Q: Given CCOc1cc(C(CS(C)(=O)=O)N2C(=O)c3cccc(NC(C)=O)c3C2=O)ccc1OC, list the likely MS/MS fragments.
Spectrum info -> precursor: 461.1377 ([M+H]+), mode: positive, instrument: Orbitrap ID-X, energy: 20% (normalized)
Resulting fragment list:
(178.0990) 100
(257.0844) 39
(267.0435) 3
